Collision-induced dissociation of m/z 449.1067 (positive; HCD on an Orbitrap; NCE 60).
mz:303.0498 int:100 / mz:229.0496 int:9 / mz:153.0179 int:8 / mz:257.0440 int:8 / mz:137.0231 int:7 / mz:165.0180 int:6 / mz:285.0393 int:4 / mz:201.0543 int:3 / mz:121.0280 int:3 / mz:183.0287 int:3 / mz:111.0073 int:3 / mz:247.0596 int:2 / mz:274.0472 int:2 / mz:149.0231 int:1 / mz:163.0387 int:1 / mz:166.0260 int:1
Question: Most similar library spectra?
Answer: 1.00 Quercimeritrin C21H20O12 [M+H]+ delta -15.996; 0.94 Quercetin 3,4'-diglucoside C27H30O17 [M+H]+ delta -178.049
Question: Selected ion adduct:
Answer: [M+H]+
Question: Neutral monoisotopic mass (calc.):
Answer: 448.1006
Question: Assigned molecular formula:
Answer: C21H20O11
Question: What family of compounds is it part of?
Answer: Phenylpropanoids and polyketides > Flavonoids
Question: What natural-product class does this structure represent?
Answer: Shikimates and Phenylpropanoids; Flavonoids; Flavonols
Question: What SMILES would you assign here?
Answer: CC1OC(Oc2cc(O)c3c(=O)c(O)c(-c4ccc(O)c(O)c4)oc3c2)C(O)C(O)C1O
Question: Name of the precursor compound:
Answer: Vincetoxicoside B
Question: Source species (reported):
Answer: Hypericum japonicum, Arabidopsis thaliana
